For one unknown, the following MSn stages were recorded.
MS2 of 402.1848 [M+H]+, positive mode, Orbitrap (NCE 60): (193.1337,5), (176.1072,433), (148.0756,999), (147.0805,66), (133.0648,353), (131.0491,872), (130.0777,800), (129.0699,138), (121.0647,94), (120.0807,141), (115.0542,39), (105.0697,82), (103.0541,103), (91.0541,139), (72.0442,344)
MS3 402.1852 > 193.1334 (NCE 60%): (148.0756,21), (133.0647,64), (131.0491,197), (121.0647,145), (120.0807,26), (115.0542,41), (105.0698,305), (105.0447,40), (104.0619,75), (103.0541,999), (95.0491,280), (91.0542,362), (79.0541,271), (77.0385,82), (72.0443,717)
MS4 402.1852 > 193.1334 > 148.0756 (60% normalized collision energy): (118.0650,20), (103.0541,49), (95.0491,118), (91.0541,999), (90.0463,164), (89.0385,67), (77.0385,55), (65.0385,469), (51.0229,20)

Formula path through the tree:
C21H28N3O3S+ -(C10H11NO2S)-> C11H17N2O+ -(C2H7N)-> C9H10NO+
{"formula": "C21H27N3O3S", "smiles": "C1CCc2ccc(S(N)(=O)=O)cc2C1NCCc1cccc(C(=O)N(C)C)c1"}
